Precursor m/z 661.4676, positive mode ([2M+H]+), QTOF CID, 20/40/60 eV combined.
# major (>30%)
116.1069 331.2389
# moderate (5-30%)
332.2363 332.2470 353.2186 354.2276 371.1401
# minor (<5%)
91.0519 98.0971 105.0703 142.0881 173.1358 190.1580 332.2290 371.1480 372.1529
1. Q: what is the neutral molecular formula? C20H30N2O2
2. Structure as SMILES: CC(NC(=O)NCCC1CCOC1)C1(c2ccccc2)CCCC1
